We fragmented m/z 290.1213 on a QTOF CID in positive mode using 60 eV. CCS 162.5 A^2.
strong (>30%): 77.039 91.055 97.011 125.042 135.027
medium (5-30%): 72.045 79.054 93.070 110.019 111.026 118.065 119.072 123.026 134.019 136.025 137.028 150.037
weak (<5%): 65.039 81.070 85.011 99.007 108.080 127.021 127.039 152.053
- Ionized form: [M+H]+
- Molecular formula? C16H19NO2S
- Structural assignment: O=C(NCC1OCCc2sccc21)C1CC2C=CC1C2
